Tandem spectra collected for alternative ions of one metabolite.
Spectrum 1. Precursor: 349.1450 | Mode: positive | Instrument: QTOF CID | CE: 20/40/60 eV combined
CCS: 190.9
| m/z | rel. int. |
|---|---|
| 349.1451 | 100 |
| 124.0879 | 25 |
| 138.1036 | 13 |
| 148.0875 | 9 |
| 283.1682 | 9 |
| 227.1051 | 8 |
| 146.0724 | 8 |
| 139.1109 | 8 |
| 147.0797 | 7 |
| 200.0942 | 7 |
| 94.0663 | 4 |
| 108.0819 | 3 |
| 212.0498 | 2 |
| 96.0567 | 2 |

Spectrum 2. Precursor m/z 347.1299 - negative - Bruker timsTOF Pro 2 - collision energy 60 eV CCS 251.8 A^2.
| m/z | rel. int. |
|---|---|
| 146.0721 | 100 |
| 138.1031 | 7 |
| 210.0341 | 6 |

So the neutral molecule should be 348.1377 from 349.1450 as [M+H]+, 348.1372 from 347.1299 as [M-H]-.
formula	C15H20N6O2S
fragments	from the [M+H]+ precursor, 148.0875 C8H10N3+; 146.0724 C8H8N3+; 138.1036 C7H12N3+; 124.0879 C6H10N3+; 94.0663 C6H8N+
smiles	c1(S(=O)(=O)Nc2cc(C(C)(C)C)n[nH]2)cnc2c(c1)c(C)nn2C
